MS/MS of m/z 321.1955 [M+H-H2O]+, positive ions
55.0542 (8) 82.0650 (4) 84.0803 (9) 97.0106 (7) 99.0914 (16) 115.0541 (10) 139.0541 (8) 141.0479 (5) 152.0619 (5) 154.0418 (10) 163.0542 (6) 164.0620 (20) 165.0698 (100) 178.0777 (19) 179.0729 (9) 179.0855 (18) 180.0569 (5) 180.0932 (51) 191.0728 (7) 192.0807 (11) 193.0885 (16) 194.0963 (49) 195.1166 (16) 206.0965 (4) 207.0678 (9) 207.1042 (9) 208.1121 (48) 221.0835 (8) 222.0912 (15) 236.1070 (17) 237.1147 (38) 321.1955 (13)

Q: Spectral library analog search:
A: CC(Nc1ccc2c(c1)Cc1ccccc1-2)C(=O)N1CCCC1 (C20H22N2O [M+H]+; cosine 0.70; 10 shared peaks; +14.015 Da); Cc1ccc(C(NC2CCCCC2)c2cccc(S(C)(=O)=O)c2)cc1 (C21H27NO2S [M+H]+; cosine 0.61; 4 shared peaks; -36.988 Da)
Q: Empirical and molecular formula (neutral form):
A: C21H26N2O2
Q: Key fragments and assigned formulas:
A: 237.1147 C16H15NO+; 236.1070 C16H14NO+; 208.1121 C15H14N+; 194.0963 C14H12N+; 180.0932 C14H12+; 179.0855 C14H11+; 178.0777 C14H10+; 165.0698 C13H9+
Q: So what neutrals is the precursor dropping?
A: C5H11N (piperidine) to 236.1070
Q: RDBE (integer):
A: 10
Q: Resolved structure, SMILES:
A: Cc1cccc(C(O)(C(=O)NN2CCCCC2)c2cccc(C)c2)c1
Q: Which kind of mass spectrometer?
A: Orbitrap ID-X, MSn scans merged into one pseudo-MS2
Q: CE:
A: merged NCE 20/30/40/60
